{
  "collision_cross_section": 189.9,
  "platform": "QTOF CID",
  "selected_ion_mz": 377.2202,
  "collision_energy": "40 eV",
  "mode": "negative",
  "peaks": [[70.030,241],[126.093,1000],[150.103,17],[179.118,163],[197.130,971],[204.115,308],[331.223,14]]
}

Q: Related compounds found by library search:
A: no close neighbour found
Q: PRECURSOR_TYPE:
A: [M+HCOO]-
Q: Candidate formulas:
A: C18H28N4O2 (+2.3 ppm), C15H32N4O2S (-7.8 ppm), C16H27F3N4 (+9.7 ppm); 15 CHNOPSFCl formulas within 10 ppm
Q: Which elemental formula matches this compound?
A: C18H28N4O2
Q: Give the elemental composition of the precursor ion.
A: C19H29N4O4-
Q: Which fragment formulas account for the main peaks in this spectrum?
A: 204.115 C11H14N3O-; 197.130 C10H17N2O2-; 179.118 C10H15N2O-; 126.093 C7H12NO-; 70.030 C3H4NO-
Q: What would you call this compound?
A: 3-(cyclohexylformamido)-N-[(4,5,6,7-tetrahydro-2H-indazol-3-yl)methyl]propanamide
Q: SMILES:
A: C(CC(=O)NCc1[nH]nc2c1CCCC2)NC(=O)C1CCCCC1
